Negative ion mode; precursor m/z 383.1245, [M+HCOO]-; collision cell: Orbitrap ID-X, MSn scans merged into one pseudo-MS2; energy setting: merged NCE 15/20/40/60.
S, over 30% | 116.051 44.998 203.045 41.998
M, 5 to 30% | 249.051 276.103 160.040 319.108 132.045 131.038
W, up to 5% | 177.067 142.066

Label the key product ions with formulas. 319.108 C19H15N2O3-, 276.103 C18H14NO2-, 203.045 C10H7N2O3-, 160.040 C9H6NO2-, 132.045 C8H6NO-, 131.038 C8H5NO-, 116.051 C8H6N-, 41.998 CNO-. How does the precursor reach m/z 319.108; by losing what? CH4O3. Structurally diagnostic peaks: 41.998 = cyanate. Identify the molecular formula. C19H18N2O4. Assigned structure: CC(C(=O)c1ccccc1)C1(O)C(=O)N(CC(N)=O)c2ccccc21.
